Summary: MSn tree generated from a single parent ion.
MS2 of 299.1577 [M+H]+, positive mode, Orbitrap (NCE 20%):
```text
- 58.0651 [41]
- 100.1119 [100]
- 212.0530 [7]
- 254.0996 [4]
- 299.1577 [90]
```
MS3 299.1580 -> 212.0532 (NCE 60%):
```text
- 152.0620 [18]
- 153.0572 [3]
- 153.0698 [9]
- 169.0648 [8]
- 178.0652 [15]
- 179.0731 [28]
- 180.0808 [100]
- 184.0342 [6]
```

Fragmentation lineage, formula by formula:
C18H23N2S+ -(C5H13N)-> C13H10NS+
Suggest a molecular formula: C18H22N2S
Give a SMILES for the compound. N(C)(C)CC(C)CN1c2ccccc2Sc2ccccc21
What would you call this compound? trimeprazine
